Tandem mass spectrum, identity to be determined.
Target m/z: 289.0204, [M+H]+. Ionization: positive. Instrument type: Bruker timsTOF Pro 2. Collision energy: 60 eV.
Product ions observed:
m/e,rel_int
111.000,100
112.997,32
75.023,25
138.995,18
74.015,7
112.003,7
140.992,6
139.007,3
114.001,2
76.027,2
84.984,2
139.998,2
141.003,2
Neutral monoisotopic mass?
288.0124
Precursor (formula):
C14H10ClN2OS+
Proposed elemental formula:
C14H9ClN2OS
Notes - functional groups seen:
amide; benzene ring; thiazole; aryl chloride
Proposed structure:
O=C(Nc1nc2ccccc2s1)c1ccc(Cl)cc1
Which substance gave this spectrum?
N-(1,3-benzothiazol-2-yl)-4-chlorobenzamide
